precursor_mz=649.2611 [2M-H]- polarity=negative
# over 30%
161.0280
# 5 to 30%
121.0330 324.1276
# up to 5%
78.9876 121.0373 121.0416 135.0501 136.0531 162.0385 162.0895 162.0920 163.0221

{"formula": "C16H23NO4S", "fragments": "324.1276 C16H22NO4S-; 161.0280 C6H9O3S-; 121.0330 C4H9O2S-", "groups": "amide, sulfone, phenol, benzene ring", "smiles": "C(=O)(CS(=O)(=O)CC(C)C)N1CCC(C)c2cccc(O)c21", "instrument": "Bruker timsTOF Pro 2", "collision_energy": "40 eV", "ccs": "248.4"}
